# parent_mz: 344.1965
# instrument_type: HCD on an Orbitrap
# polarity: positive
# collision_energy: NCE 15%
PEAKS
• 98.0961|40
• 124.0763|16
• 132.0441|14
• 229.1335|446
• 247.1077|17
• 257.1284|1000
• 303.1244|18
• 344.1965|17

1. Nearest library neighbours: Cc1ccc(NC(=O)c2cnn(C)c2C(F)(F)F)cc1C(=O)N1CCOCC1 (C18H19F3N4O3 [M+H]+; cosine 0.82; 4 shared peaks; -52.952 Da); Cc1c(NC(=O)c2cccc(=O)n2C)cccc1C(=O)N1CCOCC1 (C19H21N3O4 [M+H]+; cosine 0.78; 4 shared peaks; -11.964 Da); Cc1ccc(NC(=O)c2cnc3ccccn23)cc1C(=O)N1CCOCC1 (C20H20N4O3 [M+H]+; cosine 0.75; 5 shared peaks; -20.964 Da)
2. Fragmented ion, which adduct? [M+H]+
3. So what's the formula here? C19H25N3O3
4. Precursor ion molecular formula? C19H26N3O3+
5. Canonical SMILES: O=C(C(NC(=O)N1CCCC2CC21)c1ccccc1)N1CCOCC1
6. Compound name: N-[2-(morpholin-4-yl)-2-oxo-1-phenylethyl]-2-azabicyclo[4.1.0]heptane-2-carboxamide
